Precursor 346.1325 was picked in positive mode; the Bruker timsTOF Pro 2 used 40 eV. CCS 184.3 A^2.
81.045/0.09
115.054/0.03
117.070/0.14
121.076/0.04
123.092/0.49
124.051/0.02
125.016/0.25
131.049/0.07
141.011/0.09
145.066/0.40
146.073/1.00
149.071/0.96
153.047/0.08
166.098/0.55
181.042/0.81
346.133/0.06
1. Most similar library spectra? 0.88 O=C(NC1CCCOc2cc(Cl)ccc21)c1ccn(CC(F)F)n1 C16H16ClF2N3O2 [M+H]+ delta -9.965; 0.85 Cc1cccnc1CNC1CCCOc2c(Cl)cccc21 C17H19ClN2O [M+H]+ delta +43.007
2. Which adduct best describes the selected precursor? [M+H]+
3. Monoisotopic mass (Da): 345.1244
4. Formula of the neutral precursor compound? C18H20ClN3O2
5. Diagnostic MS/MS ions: 125.016 = chlorobenzyl
6. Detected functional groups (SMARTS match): amide; benzene ring; pyrazole; aryl chloride
7. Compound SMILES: C(=O)(NC1CCCOc2c(Cl)cccc21)c1cnn2c1CCCC2
